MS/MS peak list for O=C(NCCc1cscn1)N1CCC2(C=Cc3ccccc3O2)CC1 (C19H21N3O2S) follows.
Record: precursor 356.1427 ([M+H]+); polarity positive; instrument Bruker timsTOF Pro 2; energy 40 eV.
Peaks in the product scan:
85.011 | 0.05
96.081 | 0.03 C6H10N+
107.049 | 0.06 C7H7O+
112.022 | 0.80 C5H6NS+
144.057 | 0.07
145.065 | 0.06 C10H9O+
155.028 | 1.00 C6H7N2OS+
157.025 | 0.04
157.065 | 0.07 C11H9O+
159.080 | 0.02 C11H11O+
173.097 | 0.22 C12H13O+
185.096 | 0.04 C13H13O+
200.071 | 0.90 C12H10NO2+
202.123 | 0.18 C13H16NO+
CCS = 189.3
